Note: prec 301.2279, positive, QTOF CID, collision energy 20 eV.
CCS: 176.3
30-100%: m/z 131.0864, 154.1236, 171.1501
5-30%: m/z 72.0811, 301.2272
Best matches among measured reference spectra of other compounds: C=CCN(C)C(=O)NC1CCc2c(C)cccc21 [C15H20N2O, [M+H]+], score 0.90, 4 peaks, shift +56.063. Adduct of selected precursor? [M+H]+. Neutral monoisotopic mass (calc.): 300.2202. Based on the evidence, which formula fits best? C19H28N2O. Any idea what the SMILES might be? Cc1cccc2c1C(NCC(C)(C)C(=O)N1CCCC1)CC2. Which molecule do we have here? 2,2-dimethyl-3-[(7-methyl-2,3-dihydro-1H-inden-1-yl)amino]-1-(pyrrolidin-1-yl)propan-1-one.
